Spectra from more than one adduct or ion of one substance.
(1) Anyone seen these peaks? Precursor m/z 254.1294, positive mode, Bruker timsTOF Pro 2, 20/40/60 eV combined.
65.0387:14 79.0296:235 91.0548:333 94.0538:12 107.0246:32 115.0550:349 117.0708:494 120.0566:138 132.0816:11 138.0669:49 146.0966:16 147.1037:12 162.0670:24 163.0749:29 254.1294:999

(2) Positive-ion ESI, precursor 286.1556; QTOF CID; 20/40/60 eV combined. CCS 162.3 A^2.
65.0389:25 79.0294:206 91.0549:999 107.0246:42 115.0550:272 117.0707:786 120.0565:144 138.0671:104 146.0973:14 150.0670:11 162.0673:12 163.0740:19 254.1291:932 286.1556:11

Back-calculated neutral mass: 285.1483 from 254.1294 as [M+H-CH3OH]+, 285.1483 from 286.1556 as [M+H]+.
- Formula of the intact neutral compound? C16H19N3O2
- Which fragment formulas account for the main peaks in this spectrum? from the [M+H-CH3OH]+ precursor, 120.0566 C6H6N3+, 117.0708 C9H9+, 115.0550 C9H7+, 91.0548 C7H7+, 79.0296 C4H3N2+
- 2D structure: c1nccnc1C(=O)N(C)C(COC)Cc1ccccc1
